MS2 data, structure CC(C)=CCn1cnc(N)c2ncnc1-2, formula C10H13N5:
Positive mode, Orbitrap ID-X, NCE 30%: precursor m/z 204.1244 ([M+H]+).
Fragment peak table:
**m, 5-30%** 69.0697 [C5H9+]
**s, >30%** 136.0616 [C5H6N5+]
